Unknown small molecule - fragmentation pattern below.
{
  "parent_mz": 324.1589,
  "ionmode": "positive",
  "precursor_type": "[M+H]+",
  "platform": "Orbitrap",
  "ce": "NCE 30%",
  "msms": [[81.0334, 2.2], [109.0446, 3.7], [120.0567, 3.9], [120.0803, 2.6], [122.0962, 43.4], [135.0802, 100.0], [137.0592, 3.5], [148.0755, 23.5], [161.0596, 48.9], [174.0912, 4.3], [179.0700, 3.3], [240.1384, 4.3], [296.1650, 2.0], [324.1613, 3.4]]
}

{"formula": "C20H21NO3", "smiles": "COc1ccc(C2CC(=O)N(c3ccc(C)cc3C)C(=O)C2)cc1"}
